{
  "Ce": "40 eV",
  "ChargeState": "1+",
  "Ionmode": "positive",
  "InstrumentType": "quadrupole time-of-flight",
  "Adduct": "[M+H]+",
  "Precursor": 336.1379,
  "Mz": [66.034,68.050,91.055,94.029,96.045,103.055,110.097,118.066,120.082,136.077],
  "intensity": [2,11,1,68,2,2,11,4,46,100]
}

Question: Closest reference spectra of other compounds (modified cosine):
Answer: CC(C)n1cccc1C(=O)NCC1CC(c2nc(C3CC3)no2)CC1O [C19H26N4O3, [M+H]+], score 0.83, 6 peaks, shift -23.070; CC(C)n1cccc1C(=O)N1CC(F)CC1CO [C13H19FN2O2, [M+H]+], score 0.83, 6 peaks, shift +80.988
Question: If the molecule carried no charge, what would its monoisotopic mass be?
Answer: 335.1304
Question: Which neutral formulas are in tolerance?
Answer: C16H21N3O3S (+0.8 ppm), C14H23F2N3S2 (+1.4 ppm), C8H20ClF2N7O3 (+6.6 ppm); 56 CHNOPSFCl formulas within 10 ppm
Question: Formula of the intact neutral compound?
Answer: C16H21N3O3S
Question: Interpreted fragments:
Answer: 136.077 C8H10NO+, 120.082 C8H10N+, 94.029 C5H4NO+
Question: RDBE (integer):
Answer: 8
Question: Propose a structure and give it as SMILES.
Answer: CC(C)n1cccc1C(=O)Nc1ccc(CC)c(S(N)(=O)=O)c1
Question: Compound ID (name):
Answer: N-(4-ethyl-3-sulfamoylphenyl)-1-(propan-2-yl)-1H-pyrrole-2-carboxamide
